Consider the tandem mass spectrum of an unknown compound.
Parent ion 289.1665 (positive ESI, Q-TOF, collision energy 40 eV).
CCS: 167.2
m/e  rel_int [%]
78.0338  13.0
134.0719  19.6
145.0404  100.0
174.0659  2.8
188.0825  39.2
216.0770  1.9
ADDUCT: [M+H]+
FORMULA: C15H20N4O2
SMILES: CCN(CC)C(=O)CN(C)c1cc(=O)n2ccccc2n1
